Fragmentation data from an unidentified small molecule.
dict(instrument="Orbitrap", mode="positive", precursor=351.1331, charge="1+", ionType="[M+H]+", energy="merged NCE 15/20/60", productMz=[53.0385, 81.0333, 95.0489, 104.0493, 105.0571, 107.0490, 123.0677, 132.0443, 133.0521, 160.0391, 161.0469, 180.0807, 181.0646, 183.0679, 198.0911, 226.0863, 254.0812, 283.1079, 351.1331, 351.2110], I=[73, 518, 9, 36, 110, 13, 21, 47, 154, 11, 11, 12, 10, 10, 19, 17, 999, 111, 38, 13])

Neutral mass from [M+H]+: 351.1331 - 1.0073 = 350.1258 Da.
Candidates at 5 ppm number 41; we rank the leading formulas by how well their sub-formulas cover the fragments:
C15H19ClN6O2 +0.1 ppm, 100%
C14H19N6O3P +0.6 ppm, 100%
C20H18N2O4 -2.4 ppm, 100%
Result: C20H18N2O4 (-2.4 ppm, RDBE 13). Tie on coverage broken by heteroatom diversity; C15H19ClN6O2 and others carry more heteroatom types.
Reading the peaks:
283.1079 C16H15N2O3+, loss of C4H4O
254.0812 C15H12NO3+, loss of C5H7NO
133.0521 C8H7NO+, loss of C12H12NO3
132.0443 C8H6NO+, loss of C12H13NO3
105.0571 C7H7N+, loss of C13H12NO4
104.0493 C7H6N+, loss of C13H13NO4
81.0333 C5H5O+, loss of C15H14N2O3
53.0385 C4H5+, loss of C16H14N2O4
Portions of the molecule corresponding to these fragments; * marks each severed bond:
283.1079 *CNC(=O)c1cccc(NC(=O)COc2ccccc2)c1
254.0812 *C(=O)c1cccc(NC(=O)COc2ccccc2)c1
81.0333 *Cc1ccco1
Structure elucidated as O=C(COc1ccccc1)Nc1cccc(C(=O)NCc2ccco2)c1; its formula is C20H18N2O4.
